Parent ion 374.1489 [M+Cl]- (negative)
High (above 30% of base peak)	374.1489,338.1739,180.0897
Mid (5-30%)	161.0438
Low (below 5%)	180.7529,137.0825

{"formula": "C17H21N7O", "smiles": "Cc1nnc2n1CC(C(N)=O)N(CCc1nc3ccccc3n1C)C2", "instrument": "Bruker timsTOF Pro 2", "collision_energy": "20 eV", "ccs": "192.5"}
